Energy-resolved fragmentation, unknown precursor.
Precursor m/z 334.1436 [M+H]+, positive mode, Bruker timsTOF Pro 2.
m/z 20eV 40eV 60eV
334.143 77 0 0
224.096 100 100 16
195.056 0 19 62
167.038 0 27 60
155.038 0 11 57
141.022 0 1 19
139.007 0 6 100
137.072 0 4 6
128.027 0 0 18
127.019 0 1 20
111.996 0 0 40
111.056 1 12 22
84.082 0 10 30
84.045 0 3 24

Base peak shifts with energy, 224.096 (C11H15ClN3+) first, then 139.007 (C6H4ClN2+) at the top of the ramp.
FORMULA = C16H20ClN5O
SMILES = Cc1cc(O)nc(C(C)N2CCN(c3ccncc3Cl)CC2)n1
